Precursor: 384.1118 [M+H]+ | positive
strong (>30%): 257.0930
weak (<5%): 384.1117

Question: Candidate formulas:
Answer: C20H18ClN3O3 (+2.2 ppm), C18H15ClFN7 (-4.2 ppm), C12H15FN9O3P (+6.7 ppm), C16H14FN9S (-8.3 ppm); 139 CHNOPSFCl formulas within 10 ppm
Question: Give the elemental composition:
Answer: C20H18ClN3O3
Question: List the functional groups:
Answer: amide, benzene ring, aryl chloride
Question: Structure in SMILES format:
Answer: Cc1noc(C)c1CC(=O)Nc1cccc(C(=O)Nc2ccc(Cl)cc2)c1
Question: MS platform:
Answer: Bruker timsTOF Pro 2
Question: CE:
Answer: 20 eV
Question: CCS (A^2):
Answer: 192.1
